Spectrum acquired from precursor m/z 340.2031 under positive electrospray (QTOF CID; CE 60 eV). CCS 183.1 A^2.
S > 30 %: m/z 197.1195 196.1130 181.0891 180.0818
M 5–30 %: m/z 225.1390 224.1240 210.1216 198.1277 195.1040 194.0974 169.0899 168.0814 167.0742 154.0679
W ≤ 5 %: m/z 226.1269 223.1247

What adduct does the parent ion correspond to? [M+H]+. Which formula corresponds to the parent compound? C20H25N3O2. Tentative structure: c1c(C)ccc2nc3c(c(C(=O)N(C)CC(=O)N(C)C)c12)CCCC3. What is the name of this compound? N,N-dimethyl-2-[N-methyl-1-(7-methyl-1,2,3,4-tetrahydroacridin-9-yl)formamido]acetamide.
